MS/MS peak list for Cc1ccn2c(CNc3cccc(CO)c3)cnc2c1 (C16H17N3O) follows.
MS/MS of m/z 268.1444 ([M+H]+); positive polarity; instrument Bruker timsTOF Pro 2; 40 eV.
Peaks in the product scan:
Product m/z:
91.0556 92.0506 93.0581 118.0661 133.0770 136.0767 145.0769 146.0844
RA:
6 8 6 8 53 10 94 100
assignment:
[C7H7+] [C6H6N+] [C6H7N+] [C8H8N+] [C8H9N2+] [C8H10NO+] [C9H9N2+] [C9H10N2+]
